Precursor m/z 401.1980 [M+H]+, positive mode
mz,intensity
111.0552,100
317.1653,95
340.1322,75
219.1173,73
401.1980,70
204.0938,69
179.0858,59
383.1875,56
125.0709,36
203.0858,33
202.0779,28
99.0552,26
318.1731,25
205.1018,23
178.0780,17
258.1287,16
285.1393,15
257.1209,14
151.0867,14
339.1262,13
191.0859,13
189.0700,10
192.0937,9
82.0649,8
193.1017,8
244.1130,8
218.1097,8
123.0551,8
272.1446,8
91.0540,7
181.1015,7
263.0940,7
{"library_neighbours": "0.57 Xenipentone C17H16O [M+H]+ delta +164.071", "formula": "C24H24N4O2", "smiles": "Cc1[nH]nc2c1C(c1cc(CO)cc(-c3ccccc3)c1)(C(C)C)C(C#N)=C(N)O2", "name": "SHIN1", "instrument": "Orbitrap ID-X, MSn scans merged into one pseudo-MS2", "collision_energy": "stepped or merged NCE 20/30/40/60"}
